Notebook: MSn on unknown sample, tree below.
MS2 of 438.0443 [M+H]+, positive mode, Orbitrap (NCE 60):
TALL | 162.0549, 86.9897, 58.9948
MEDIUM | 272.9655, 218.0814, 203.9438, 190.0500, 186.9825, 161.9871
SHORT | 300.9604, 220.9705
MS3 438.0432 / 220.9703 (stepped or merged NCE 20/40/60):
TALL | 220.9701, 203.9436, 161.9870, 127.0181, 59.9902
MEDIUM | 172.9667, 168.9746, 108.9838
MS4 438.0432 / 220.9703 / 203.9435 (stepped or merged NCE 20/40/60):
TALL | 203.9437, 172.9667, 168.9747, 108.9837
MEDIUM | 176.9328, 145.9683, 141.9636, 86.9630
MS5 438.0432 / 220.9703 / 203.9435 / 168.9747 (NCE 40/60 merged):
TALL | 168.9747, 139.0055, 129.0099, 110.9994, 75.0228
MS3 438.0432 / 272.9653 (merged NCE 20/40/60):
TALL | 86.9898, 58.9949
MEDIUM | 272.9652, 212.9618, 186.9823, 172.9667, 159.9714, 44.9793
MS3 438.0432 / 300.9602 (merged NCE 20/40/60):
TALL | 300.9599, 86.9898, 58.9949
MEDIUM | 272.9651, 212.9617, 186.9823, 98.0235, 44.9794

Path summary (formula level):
C19H18Cl2N3O3S+, minus C12H11NO3 gives C7H7Cl2N2S+, minus H3N gives C7H4Cl2NS+, minus Cl gives C7H4ClNS+
C19H18Cl2N3O3S+, minus C9H11NO2 gives C10H7Cl2N2OS+
C19H18Cl2N3O3S+, minus C8H11NO gives C11H7Cl2N2O2S+
{"formula": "C19H17Cl2N3O3S", "smiles": "c1cc(NC(=O)C2CC(=O)N=C(Nc3ccc(Cl)c(Cl)c3)S2)ccc1OCC"}
